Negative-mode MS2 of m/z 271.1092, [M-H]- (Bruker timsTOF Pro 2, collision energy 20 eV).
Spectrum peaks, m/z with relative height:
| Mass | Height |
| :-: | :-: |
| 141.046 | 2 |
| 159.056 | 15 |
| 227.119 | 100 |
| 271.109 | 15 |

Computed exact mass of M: 272.1161
Formula: C15H16N2O3
Give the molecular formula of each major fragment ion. 227.119 C14H15N2O-, 159.056 C9H7N2O-
Degree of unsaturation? 9
Output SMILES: O=C(O)CC1CCCN1C(=O)c1cccc2cc[nH]c12
